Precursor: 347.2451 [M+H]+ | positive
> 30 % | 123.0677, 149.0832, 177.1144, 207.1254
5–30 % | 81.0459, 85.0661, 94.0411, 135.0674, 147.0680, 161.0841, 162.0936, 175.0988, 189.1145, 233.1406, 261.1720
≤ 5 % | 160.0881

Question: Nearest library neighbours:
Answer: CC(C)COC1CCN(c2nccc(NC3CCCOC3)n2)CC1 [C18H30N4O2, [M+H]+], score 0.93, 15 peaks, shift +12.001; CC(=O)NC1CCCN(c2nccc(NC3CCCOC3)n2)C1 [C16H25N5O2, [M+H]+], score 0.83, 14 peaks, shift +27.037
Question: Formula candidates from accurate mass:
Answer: C19H30N4O2 (+2.7 ppm), C9H28F2N10O2 (+3.9 ppm), C16H34N4O2S (-7.0 ppm); 16 CHNOPSFCl formulas within 10 ppm
Question: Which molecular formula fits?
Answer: C19H30N4O2
Question: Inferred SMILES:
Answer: c1cc(NC2CCCOC2)nc(N2CCC(OC3CCCC3)CC2)n1
Question: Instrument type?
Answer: Bruker timsTOF Pro 2
Question: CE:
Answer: 60 eV
Question: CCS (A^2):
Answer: 195.5
